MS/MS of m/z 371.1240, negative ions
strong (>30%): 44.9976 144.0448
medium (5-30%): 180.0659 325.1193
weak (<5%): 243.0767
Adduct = [M+HCOO]-
Neutral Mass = 326.1267
Candidate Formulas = C13H19ClN6O2 (0.0 ppm), C12H19N6O3P (+0.5 ppm), C18H18N2O4 (-2.6 ppm), C12H23ClN2O6 (+4.1 ppm); 28 CHNOPSFCl formulas within 5 ppm
Formula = C18H18N2O4
Smiles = CC(O)(CNC(=O)c1cc(-c2ccccc2)on1)Cc1ccco1
Instrument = Orbitrap ID-X
Collision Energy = NCE 20%
